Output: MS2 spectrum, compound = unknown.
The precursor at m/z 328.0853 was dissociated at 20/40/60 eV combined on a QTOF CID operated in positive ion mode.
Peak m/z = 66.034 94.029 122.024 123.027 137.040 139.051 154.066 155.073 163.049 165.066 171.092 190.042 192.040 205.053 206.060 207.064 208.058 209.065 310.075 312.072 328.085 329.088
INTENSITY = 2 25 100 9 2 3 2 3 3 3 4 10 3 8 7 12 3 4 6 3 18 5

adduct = [M+H]+
neutral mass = 327.0775
precursor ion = C17H15ClN3O2+
fragments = 310.075 C17H13ClN3O+; 205.053 C11H10ClN2+; 190.042 C11H9ClN+; 171.092 C11H11N2+; 155.073 C11H9N+; 139.051 C6H7N2O2+; 122.024 C6H4NO2+; 94.029 C5H4NO+
neutral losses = H2O (water) to 310.075
formula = C17H14ClN3O2
rdbe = 12
groups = amide, benzene ring, pyridine, indole, aryl chloride
smiles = N1(C(=O)c2cccnc2O)CCn2c(cc3ccc(Cl)cc32)C1
